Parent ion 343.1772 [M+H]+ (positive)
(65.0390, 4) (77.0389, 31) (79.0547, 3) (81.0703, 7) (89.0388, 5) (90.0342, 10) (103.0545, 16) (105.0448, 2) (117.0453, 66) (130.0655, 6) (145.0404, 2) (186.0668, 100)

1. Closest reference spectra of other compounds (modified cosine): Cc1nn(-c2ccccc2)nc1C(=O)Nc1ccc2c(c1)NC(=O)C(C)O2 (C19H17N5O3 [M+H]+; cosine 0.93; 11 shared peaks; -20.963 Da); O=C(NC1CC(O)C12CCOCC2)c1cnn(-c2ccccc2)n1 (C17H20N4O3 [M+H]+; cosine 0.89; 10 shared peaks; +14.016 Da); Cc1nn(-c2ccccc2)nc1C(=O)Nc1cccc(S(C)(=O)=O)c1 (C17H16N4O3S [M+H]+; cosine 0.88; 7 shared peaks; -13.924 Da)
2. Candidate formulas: C18H22N4O3 (+2.1 ppm), C17H27ClN2O3 (-3.2 ppm), C15H32ClO4P (-8.0 ppm), C11H27N4O6P (+9.1 ppm); 47 CHNOPSFCl formulas within 10 ppm
3. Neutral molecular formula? C18H22N4O3
4. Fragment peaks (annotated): 186.0668 C10H8N3O+; 89.0388 C7H5+; 81.0703 C6H9+; 79.0547 C6H7+; 77.0389 C6H5+; 65.0390 C5H5+
5. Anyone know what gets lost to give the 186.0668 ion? C8H15NO2
6. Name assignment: methyl 1-(5-methyl-2-phenyl-2H-1,2,3-triazole-4-amido)cyclohexane-1-carboxylate
7. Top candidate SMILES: COC(=O)C1(NC(=O)c2nn(-c3ccccc3)nc2C)CCCCC1
8. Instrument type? Bruker timsTOF Pro 2
9. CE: 60 eV
10. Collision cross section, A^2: 182.8
